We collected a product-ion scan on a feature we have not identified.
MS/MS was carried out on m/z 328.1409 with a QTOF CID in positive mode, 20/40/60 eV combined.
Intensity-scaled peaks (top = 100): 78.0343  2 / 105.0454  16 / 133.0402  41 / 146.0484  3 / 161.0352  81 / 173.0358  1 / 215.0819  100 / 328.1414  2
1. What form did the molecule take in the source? [M+H]+
2. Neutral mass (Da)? 327.1331
3. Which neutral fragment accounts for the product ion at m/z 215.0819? C4H7N3O
4. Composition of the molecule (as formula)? C16H17N5O3
5. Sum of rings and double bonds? 11
6. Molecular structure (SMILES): CN(Cc1ncon1)C(=O)c1ccc2c(c1)[nH]c(=O)n2CC1CC1
